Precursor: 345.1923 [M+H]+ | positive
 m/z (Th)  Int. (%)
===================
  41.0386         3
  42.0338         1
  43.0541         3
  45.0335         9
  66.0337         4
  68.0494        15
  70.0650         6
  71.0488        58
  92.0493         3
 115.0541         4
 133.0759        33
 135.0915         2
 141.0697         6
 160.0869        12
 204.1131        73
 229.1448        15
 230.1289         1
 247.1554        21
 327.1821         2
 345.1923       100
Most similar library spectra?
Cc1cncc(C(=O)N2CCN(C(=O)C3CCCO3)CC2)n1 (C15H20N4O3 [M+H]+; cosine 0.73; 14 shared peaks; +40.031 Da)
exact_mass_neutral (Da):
344.1848
Formula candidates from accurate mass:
C18H24N4O3 (+0.5 ppm), C13H25ClN8O (+3.0 ppm), C16H29N2O4P (-4.3 ppm); 22 CHNOPSFCl formulas within 5 ppm
Write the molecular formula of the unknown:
C18H24N4O3
Top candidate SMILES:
Cc1cc(C(=O)N2CCN(C(=O)C3CCCO3)CC2)nc(C2CC2)n1
Which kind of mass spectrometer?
Orbitrap ID-X, MSn scans merged into one pseudo-MS2
Energy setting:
NCE 20/40/45/60 merged
